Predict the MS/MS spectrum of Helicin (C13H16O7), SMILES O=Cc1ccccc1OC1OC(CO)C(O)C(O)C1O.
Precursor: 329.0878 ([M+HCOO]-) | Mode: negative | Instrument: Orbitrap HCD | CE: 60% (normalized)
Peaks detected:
'121.0287': 51,
'93.0339': 37,
'44.9976': 100 [CHO2-]
